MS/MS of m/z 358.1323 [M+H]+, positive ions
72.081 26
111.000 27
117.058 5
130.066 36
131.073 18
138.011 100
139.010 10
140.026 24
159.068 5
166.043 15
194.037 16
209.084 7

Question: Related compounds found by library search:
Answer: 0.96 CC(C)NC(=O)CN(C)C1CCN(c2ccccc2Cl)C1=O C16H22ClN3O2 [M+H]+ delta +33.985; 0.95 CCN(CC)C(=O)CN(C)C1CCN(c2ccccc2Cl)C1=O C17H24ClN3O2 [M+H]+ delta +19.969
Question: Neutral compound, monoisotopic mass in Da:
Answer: 357.1244
Question: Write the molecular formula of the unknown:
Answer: C19H20ClN3O2
Question: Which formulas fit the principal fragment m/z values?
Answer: 194.037 C10H9ClNO+; 166.043 C9H9ClN+; 140.026 C7H7ClN+; 138.011 C7H5ClN+; 131.073 C9H9N+; 130.066 C9H8N+; 111.000 C6H4Cl+; 72.081 C4H10N+
Question: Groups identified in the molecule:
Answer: amide; lactam; tertiary amine; benzene ring; aryl chloride
Question: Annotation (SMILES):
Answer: CN(CC(=O)Nc1ccccc1)C1CCN(c2ccccc2Cl)C1=O
Question: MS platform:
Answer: Bruker timsTOF Pro 2
Question: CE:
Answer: 60 eV
Question: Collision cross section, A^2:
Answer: 185.1
